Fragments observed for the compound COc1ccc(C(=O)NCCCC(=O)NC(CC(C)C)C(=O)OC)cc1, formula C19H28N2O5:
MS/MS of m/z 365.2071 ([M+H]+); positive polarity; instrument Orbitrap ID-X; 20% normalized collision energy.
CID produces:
high, 30-100% | 135.0441,213.1599
mid, 5-30% | 214.1440,220.0970,305.1861,365.2070
low, 0-5% | 86.0964,146.1177,333.1809
